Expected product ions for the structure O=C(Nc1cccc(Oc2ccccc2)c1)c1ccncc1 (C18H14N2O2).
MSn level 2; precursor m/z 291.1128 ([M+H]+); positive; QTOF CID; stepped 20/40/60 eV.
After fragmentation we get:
mz_values: [291.113, 263.118, 170.083, 169.074, 156.080, 141.070, 106.029, 96.045, 79.042, 78.034]
intensity_values: [100, 7, 4, 5, 2, 2, 10, 8, 35, 10]
ann: ["C18H15N2O2+", "C17H15N2O+", "C11H10N2+", "C11H9N2+", "C11H10N+", "C11H9+", "C6H4NO+", null, "C5H5N+", "C5H4N+"]
CCS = 173.1
